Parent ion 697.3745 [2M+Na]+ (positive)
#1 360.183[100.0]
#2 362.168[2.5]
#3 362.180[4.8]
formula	C18H28ClN3O
rdbe	6
instrument	Bruker timsTOF Pro 2
collision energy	20 eV
